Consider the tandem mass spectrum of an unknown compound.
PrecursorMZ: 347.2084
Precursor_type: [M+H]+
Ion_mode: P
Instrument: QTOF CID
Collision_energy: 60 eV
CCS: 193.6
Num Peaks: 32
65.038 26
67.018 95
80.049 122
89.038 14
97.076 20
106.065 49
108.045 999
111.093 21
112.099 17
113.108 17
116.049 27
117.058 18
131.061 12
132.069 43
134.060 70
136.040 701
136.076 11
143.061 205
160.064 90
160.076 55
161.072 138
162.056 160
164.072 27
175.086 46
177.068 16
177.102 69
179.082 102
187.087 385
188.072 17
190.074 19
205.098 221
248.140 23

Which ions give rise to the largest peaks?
187.087 C11H11N2O+, 136.040 C7H6NO2+, 108.045 C6H6NO+
Which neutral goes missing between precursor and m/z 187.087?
C7H16N2O2
Candidate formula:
C18H26N4O3
RDBE:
8
Which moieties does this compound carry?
amide, phenol, tertiary amine, pyridine, piperazine, pyrrolidine
Which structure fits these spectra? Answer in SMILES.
Cc1cc(C(=O)N2CCN(C(C)C(=O)N3CCCC3)CC2)cc(O)n1
